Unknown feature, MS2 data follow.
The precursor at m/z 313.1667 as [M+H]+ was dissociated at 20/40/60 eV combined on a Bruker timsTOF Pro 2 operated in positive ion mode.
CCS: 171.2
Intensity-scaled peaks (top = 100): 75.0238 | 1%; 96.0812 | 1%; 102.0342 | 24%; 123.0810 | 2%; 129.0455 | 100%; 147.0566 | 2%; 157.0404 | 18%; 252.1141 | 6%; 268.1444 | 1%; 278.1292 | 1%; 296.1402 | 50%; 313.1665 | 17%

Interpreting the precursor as [M+H]+ gives M = 313.1667 - 1.0073, i.e. 312.1594 Da.
Accurate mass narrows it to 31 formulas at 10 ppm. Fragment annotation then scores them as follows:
C10H20N10S +0.4 ppm, 86%
C17H20N4O2 +2.6 ppm, 99%
C12H21ClN8 +5.3 ppm, 49%
C10H17FN10O +7.5 ppm, 91%
C12H18F2N8 -9.1 ppm, 61%
Fragment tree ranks C17H20N4O2 first (+2.6 ppm, RDBE 10).
Main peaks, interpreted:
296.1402 C17H18N3O2+, loss of ammonia (H3N)
252.1141 C15H14N3O+, loss of C2H7NO
157.0404 C9H5N2O+, loss of C8H16N2O
129.0455 C8H5N2+, loss of C9H16N2O2
Matched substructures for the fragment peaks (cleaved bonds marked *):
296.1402 *C(=O)CCC1CCCN(C(=O)c2cnc3ccccc3n2)C1
252.1141 *CC1CCCN(C(=O)c2cnc3ccccc3n2)C1
157.0404 *C(=O)c1cnc2ccccc2n1
129.0455 *c1cnc2ccccc2n1
The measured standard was 3-[1-(quinoxaline-2-carbonyl)piperidin-3-yl]propanamide (C17H20N4O2), SMILES NC(=O)CCC1CCCN(C(=O)c2cnc3ccccc3n2)C1.
Any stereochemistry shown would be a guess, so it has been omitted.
